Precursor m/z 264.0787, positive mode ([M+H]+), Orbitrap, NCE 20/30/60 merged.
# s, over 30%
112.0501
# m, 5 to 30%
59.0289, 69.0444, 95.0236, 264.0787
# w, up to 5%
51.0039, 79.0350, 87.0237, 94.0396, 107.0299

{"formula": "C9H11F2N3O4", "fragments": "112.0501 C4H6N3O+, 95.0236 C4H3N2O+, 87.0237 C4H4FO+, 69.0444 C3H5N2+, 59.0289 C3H4F+", "smiles": "Nc1ccn(C2OC(CO)C(O)C2(F)F)c(=O)n1", "name": "gemcitabine", "main_family": "Trichocomaceae"}
